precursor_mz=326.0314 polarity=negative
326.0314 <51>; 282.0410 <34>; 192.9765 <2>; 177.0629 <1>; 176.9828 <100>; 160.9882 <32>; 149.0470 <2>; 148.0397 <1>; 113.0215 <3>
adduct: [M-H]-
neutral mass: 327.0377
candidate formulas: C8H15FN5O2PS2 (-0.6 ppm), C14H11F2NO4S (+3.0 ppm), C14H6FN5O4 (-5.2 ppm), C9H11F6NO3S (+7.0 ppm); 84 CHNOPSFCl formulas within 10 ppm
formula: C14H11F2NO4S
fragments: 282.0410 C13H10F2NO2S-; 176.9828 C6H3F2O2S-
smiles: CN(c1ccc(C(=O)O)cc1)S(=O)(=O)c1cc(F)cc(F)c1
instrument: Bruker timsTOF Pro 2
collision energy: 20 eV
ccs: 173.7
